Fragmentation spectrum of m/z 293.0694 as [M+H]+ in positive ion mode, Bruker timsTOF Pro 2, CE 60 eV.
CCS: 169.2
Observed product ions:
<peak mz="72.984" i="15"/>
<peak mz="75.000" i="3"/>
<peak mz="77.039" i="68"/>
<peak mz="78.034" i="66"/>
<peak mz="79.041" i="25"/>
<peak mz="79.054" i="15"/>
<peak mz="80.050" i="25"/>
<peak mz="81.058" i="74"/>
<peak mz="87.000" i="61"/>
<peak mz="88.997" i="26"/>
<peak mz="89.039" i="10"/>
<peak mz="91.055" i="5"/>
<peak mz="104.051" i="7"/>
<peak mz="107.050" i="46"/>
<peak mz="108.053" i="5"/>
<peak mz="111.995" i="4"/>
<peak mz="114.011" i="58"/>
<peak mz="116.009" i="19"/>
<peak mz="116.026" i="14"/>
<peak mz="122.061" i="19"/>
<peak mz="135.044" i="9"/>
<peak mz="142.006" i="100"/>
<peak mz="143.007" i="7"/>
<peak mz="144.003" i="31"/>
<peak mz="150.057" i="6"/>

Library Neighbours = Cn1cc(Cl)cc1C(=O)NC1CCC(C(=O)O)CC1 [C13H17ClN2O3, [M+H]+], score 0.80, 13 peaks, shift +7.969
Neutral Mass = 292.0615
Formula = C14H13ClN2O3
Precursor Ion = C14H14ClN2O3+
Rdbe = 9
Smiles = Cc1ccc(C(=O)O)cc1NC(=O)c1cc(Cl)cn1C
